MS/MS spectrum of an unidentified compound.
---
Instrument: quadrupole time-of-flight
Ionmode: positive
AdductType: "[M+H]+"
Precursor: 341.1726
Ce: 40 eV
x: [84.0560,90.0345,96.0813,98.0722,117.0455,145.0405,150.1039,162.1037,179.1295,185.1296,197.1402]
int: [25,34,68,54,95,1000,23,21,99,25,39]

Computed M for [M+H]+: 341.1726 - 1.0073 = 340.1653
formula_candidates=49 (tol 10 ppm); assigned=C17H20N6O2; error=+1.6 ppm; rdbe=11
Top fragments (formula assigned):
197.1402 C9H17N4O+, loss of C8H4N2O
179.1295 C9H15N4+, loss of C8H6N2O2
145.0405 C8H5N2O+, loss of C9H16N4O
117.0455 C7H5N2+, loss of C10H16N4O2
98.0722 C4H8N3+, loss of C13H13N3O2
96.0813 C6H10N+, loss of C11H11N5O2
Confirmed: Cn1cnnc1CC1(O)CCCN(C(=O)c2cccc3cn[nH]c23)C1 (C17H20N6O2).
